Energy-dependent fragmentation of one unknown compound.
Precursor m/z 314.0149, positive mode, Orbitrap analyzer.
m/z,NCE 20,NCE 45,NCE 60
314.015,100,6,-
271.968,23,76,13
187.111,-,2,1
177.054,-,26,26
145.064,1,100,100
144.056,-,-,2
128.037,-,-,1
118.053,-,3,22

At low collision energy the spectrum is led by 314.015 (C11H13IN3+); at high energy, 145.064 (C8H7N3+) takes over.
1. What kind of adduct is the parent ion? [M+H]+
2. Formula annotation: C11H12IN3
3. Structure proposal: CC(C)Nc1ncnc2ccc(I)cc12
